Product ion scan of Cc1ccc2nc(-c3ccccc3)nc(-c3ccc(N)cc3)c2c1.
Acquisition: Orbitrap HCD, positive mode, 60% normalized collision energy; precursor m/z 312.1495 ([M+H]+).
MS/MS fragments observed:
- +++ 30-100%: 219.0919 312.1497
- ++ 5-30%: 234.1029 92.0493
- + 0-5%: 77.0385 194.0966 65.0385 95.0490
